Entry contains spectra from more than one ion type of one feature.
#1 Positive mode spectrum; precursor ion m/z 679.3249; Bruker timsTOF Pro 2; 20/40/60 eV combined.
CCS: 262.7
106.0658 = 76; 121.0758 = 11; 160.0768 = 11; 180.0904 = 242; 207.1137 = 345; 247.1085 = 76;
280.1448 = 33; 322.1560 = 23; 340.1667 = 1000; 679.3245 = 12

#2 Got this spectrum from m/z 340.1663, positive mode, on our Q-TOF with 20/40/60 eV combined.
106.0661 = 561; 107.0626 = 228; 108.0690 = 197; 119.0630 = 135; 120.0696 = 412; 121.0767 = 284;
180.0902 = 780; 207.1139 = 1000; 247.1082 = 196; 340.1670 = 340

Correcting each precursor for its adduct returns 339.1588 from 679.3249 as [2M+H]+; 339.1590 from 340.1663 as [M+H]+.
Formula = C19H21N3O3
Fragments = from the [M+H]+ precursor, 207.1139 C11H15N2O2+, 180.0902 C9H12N2O2+, 121.0767 C7H9N2+, 120.0696 C7H8N2+, 106.0661 C7H8N+
Name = 2-methoxy-N-{4-[(2-oxo-1-phenylpyrrolidin-3-yl)amino]phenyl}acetamide
Smiles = COCC(=O)Nc1ccc(NC2CCN(c3ccccc3)C2=O)cc1
